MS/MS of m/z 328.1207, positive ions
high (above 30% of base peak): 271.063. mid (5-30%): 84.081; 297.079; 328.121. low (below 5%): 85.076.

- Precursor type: [M+H]+
- Composition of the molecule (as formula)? C18H18ClN3O
- Fragment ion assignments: 297.079 C17H14ClN2O+, 271.063 C15H12ClN2O+, 84.081 C5H10N+
- Which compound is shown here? loxapine
- SMILES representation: CN1CCN(C2=Nc3ccccc3Oc3ccc(Cl)cc32)CC1
- MS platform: Orbitrap ID-X
- Collision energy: 30% (normalized)
